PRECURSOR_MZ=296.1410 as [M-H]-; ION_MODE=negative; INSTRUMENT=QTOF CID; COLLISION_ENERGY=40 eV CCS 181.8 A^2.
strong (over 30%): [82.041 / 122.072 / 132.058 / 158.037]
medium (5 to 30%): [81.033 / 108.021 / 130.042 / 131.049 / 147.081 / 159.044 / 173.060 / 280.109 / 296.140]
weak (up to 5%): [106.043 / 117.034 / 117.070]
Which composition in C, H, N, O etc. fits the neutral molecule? C17H19N3O2. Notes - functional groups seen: amide; methoxy; benzene ring; pyrazole. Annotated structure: COc1cccc(C2CC2C(=O)Nc2ccnn2C2CC2)c1. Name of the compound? rac-(1R,2R)-N-(1-cyclopropyl-1H-pyrazol-5-yl)-2-(3-methoxyphenyl)cyclopropane-1-carboxamide.
